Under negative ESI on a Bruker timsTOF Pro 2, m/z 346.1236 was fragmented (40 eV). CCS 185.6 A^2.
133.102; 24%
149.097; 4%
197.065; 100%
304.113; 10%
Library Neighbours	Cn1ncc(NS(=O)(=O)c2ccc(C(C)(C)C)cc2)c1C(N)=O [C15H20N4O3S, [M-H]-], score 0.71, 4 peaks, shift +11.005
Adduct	[M-H]-
Candidate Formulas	C10H21N9OS2 (-0.5 ppm), C17H21N3O3S (+1.5 ppm), C12H16F3N7O2 (-2.5 ppm), C14H20ClF2N5O (-4.5 ppm), C18H22NO4P (+6.4 ppm); 71 CHNOPSFCl formulas within 10 ppm
Formula	C17H21N3O3S
Smiles	CC(=O)Nc1ncccc1NS(=O)(=O)c1ccc(CC(C)C)cc1
Name	N-{3-[4-(2-methylpropyl)benzenesulfonamido]pyridin-2-yl}acetamide
